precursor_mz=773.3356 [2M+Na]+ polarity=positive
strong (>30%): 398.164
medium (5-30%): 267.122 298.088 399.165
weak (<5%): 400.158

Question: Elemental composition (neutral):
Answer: C18H25N5O2S
Question: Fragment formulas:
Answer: 267.122 C13H16N4NaO+
Question: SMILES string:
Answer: CCCNC(=O)CSc1nnc(N2CCOCC2)n1-c1ccccc1C
Question: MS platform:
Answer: Bruker timsTOF Pro 2
Question: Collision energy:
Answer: 60 eV
Question: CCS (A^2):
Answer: 278.8
